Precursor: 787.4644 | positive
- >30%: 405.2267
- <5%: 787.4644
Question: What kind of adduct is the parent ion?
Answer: [2M+Na]+
Question: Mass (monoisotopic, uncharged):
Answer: 382.2369
Question: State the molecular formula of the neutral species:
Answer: C22H30N4O2
Question: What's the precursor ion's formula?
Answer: C44H60N8NaO4+
Question: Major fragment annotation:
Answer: 405.2267 C22H30N4NaO2+
Question: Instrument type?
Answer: Bruker timsTOF Pro 2
Question: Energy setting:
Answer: stepped 20/40/60 eV
Question: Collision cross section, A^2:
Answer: 270.1
